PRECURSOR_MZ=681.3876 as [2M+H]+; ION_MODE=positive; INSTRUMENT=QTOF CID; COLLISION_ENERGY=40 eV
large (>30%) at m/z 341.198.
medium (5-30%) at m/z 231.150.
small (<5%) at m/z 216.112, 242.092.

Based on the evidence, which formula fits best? C19H24N4O2. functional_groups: amide, aniline nitrogen, benzene ring. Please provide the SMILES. O=C(NC1CCCCC1)c1ccc(NCc2noc(C3CC3)n2)cc1.
